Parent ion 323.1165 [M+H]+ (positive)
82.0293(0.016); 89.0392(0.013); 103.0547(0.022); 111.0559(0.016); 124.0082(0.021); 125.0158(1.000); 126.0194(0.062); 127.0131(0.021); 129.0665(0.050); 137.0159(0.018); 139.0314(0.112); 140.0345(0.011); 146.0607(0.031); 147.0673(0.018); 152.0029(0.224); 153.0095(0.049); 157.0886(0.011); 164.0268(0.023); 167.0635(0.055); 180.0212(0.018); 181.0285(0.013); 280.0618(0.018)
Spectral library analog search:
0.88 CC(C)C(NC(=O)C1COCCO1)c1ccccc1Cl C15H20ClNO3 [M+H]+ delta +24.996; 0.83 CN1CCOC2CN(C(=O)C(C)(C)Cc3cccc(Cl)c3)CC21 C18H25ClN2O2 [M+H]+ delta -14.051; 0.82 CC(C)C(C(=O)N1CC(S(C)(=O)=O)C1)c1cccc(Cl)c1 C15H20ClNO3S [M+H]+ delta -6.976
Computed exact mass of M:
322.1084
Molecular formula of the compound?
C16H19ClN2O3
Determine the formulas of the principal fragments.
167.0635 C10H12Cl+, 152.0029 C8H5ClO+, 125.0158 C7H6Cl+
Molecular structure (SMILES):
CC(C)C(C(=O)N1CC2(CNC(=O)O2)C1)c1cccc(Cl)c1
Instrument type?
Bruker timsTOF Pro 2
CE:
40 eV
CCS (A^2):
180.2
